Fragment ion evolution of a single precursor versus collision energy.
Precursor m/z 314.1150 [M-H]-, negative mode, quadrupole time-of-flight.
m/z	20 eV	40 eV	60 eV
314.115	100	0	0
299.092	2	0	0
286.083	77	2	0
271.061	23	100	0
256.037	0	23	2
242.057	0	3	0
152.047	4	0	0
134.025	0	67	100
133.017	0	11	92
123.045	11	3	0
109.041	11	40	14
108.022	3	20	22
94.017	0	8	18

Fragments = 286.083 C14H12N3O4-, 271.061 C13H9N3O4-, 123.045 C7H7O2-, 109.041 C5H5N2O-, 108.022 C4H2N3O-, 94.017 C4H2N2O-
Formula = C16H17N3O4
Smiles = COc1ccc2c(c1)C(NC(=O)c1cnc(OC)nc1)CCO2
Name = 2-methoxy-N-[(4S)-6-methoxy-3,4-dihydro-2H-1-benzopyran-4-yl]pyrimidine-5-carboxamide
